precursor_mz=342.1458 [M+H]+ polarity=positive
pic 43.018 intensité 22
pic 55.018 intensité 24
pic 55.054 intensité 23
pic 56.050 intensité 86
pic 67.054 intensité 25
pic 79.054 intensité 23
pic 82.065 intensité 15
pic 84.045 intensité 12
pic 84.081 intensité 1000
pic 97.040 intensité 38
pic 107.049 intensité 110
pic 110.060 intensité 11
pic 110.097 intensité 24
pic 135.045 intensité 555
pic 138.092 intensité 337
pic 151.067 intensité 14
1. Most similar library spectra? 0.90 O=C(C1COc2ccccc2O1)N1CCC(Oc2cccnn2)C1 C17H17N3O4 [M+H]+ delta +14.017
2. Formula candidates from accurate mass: C11H19N9O2S (+0.8 ppm), C14H26F2NO2PS (-1.4 ppm), C16H24NO5P (-2.0 ppm), C9H21FN7O4P (+2.5 ppm), C18H19N3O4 (+2.8 ppm); 25 CHNOPSFCl formulas within 5 ppm
3. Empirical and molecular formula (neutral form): C18H19N3O4
4. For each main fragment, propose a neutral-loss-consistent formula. 138.092 C8H12NO+; 135.045 C8H7O2+; 84.081 C5H10N+
5. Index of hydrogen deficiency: 11
6. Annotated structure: c1ccc2c(c1)OCC(C(=O)N1CCCC(Oc3cnccn3)C1)O2
7. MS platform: Orbitrap ID-X
8. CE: 60% (normalized)
